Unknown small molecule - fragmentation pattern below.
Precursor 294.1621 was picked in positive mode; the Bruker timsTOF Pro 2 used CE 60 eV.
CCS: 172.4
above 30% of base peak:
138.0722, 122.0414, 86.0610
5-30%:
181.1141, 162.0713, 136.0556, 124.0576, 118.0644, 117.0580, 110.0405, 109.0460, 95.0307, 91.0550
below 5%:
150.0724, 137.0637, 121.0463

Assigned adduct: [M+H]+. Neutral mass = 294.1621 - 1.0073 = 293.1548 Da.
Within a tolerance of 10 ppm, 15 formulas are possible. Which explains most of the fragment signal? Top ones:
C15H20FN3O2 +3.0 ppm, 97%
C15H23N3OS -4.6 ppm, 72%
C8H17F2N9O +8.2 ppm, 85%
C10H23N5O3S +9.1 ppm, 77%
Of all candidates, C15H20FN3O2 explains the product ions best (+3.0 ppm, RDBE 7).
Fragment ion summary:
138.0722 C8H9FN+, loss of C7H12N2O2
136.0556 C8H7FN+, loss of C7H14N2O2
122.0414 C7H5FN+, loss of C8H16N2O2
118.0644 C8H8N+, loss of C7H13FN2O2
86.0610 C4H8NO+, loss of C11H13FN2O
Which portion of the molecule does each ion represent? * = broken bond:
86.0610 *C1CNCCO1
Output: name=2-[4-(2-fluorophenyl)piperazine-1-carbonyl]morpholine; formula=C15H20FN3O2; smiles=O=C(C1CNCCO1)N1CCN(c2ccccc2F)CC1
